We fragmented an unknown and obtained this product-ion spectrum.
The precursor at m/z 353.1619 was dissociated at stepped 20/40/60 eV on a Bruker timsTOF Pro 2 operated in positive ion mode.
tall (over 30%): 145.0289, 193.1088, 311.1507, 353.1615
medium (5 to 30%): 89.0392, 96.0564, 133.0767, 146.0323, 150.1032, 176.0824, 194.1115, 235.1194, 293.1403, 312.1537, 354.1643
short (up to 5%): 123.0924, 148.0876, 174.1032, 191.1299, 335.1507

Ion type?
[M+H]+
Give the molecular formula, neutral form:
C19H20N4O3
What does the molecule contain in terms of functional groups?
amide, benzene ring, piperidine, furan, pyrazole
Annotated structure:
CC(=O)Nc1c[nH]nc1C1CCCN(C(=O)c2cc3ccccc3o2)C1
Compound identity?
N-{3-[1-(1-benzofuran-2-carbonyl)piperidin-3-yl]-1H-pyrazol-4-yl}acetamide
